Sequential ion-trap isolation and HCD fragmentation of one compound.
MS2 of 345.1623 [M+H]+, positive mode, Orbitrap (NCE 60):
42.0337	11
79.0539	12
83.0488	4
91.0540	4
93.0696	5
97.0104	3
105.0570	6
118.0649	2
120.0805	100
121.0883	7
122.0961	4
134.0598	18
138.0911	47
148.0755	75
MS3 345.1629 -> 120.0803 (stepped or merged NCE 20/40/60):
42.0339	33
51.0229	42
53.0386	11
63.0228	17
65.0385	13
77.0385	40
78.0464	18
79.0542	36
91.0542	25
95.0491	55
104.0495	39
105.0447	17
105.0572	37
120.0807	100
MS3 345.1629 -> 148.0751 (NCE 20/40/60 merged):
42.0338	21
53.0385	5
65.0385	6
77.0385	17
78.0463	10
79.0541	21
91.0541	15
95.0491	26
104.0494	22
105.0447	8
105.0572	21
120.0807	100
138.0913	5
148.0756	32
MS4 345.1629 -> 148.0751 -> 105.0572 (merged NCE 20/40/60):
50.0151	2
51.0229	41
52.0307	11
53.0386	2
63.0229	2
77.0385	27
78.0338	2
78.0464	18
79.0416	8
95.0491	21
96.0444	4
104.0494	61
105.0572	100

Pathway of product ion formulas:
C19H25N2O2S+ -(C11H15NO2S)-> C8H10N+
C19H25N2O2S+ -(C10H15NOS)-> C9H10NO+ -(C2H3O)-> C7H7N+
Formula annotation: C19H24N2O2S
Putative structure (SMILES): CN(C)c1cccc(C(=O)NCC2(c3ccsc3)CCOCC2)c1
